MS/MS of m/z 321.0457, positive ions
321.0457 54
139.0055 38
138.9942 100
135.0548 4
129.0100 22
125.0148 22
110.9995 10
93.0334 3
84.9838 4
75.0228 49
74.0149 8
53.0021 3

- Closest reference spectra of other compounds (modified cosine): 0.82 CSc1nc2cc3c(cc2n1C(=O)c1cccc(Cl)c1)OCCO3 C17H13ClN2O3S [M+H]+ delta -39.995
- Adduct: [M+H]+
- Possible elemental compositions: C15H13ClN2O2S (-0.6 ppm), C10H16ClF2O5P (-2.4 ppm), C11H11F2N2O5P (+3.3 ppm), C18H6F2N2O2 (-4.1 ppm), C10H8ClF3N6O (-5.0 ppm); 46 CHNOPSFCl formulas within 5 ppm
- So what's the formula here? C15H13ClN2O2S
- For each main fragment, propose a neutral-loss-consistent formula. 138.9942 C7H4ClO+; 125.0148 C7H6Cl+; 75.0228 C6H3+
- Ring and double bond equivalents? 10
- Assigned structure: O=C(CSc1nc(=O)[nH]c2c1CCC2)c1ccc(Cl)cc1
- Which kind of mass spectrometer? Orbitrap ID-X, MSn scans merged into one pseudo-MS2
- CE: merged NCE 20/30/40/60
